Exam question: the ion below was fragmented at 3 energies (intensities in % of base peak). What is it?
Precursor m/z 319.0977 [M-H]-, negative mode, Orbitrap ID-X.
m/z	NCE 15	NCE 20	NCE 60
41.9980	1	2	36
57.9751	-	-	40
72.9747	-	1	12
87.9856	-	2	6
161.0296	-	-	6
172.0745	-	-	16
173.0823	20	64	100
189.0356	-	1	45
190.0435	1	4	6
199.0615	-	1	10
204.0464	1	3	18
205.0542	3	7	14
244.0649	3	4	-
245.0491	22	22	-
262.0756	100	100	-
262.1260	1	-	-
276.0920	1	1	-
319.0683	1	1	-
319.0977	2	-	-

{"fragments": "262.0756 C11H12N5OS-; 245.0491 C11H9N4OS-; 205.0542 C9H9N4S-; 204.0464 C9H8N4S-; 189.0356 C9H7N3S-; 72.9747 C2HOS-; 57.9751 CNS-; 41.9980 CNO-", "formula": "C13H16N6O2S", "smiles": "CNC(=O)NC(=O)CSc1nnc(-c2ccc(C)cc2)n1N"}
